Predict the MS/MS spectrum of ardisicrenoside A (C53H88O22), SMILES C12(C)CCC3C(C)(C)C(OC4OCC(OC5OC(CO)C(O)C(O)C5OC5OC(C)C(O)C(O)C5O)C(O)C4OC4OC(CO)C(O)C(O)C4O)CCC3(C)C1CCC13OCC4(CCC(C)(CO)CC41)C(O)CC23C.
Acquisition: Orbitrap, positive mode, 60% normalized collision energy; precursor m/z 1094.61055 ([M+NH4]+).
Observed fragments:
Abundant (30-100%): 71.04887 [C4H7O+] / 85.02808 [C4H5O2+] / 97.02809 [C5H5O2+]. Less abundant (5-30%): 69.03316 [C4H5O+] / 83.04888 [C5H7O+] / 93.06945 / 95.08527 / 107.08509.
